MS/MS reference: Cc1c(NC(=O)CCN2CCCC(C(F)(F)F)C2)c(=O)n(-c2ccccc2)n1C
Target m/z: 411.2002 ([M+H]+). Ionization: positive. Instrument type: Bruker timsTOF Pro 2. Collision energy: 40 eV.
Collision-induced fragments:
strong (>30%): 166.084 240.114
medium (5-30%): 204.114 258.124
weak (<5%): 158.060
